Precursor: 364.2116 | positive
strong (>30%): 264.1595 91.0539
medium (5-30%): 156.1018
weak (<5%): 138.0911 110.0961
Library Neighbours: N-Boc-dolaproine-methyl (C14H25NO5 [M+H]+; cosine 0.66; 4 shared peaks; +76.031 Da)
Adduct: [M+H]+
Candidate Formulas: C10H27F2N7O5 (+0.4 ppm), C20H29NO5 (-0.7 ppm), C15H30ClN5O3 (+1.7 ppm), C21H30FNOS (+3.1 ppm), C21H25N5O (-4.4 ppm); 15 CHNOPSFCl formulas within 5 ppm
Formula: C20H29NO5
Fragments: 264.1595 C15H22NO3+, 156.1018 C8H14NO2+, 91.0539 C7H7+
Diagnostic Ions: 91.0539 = benzyl/tropylium
Smiles: C(C)(C(=O)OCc1ccccc1)C(O)C1CCCN1C(=O)OC(C)(C)C
Instrument: Orbitrap ID-X
Collision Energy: stepped or merged NCE 15/20/60
